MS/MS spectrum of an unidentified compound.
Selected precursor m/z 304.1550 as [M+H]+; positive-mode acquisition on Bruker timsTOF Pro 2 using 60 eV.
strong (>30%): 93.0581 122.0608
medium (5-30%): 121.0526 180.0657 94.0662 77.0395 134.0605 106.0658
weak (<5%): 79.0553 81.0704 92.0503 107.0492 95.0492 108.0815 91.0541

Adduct [M+H]+ -> M = 304.1550 - 1.0073 = 303.1477 Da
Filtering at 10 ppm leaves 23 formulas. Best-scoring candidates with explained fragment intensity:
C10H21N7O2S -0.1 ppm, 100%
C17H21NO4 +2.2 ppm, 100%
C11H22N5O3P +5.6 ppm, 100%
C10H18FN7O3 +7.3 ppm, 100%
C12H19F2N5O2 -9.8 ppm, 100%
Result: C17H21NO4 (+2.2 ppm, RDBE 8). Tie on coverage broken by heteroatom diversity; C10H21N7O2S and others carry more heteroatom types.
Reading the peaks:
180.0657 C9H10NO3+, loss of C8H12O
122.0608 C7H8NO+, loss of C10H14O3
121.0526 C7H7NO+, loss of C10H15O3
94.0662 C6H8N+, loss of C11H14O4
93.0581 C6H7N+, loss of C11H15O4
The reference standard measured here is 2-{4-[2-(cyclohex-1-en-1-yl)acetamido]-3-methylphenoxy}acetic acid, C17H21NO4, Cc1cc(OCC(=O)O)ccc1NC(=O)CC1=CCCCC1.
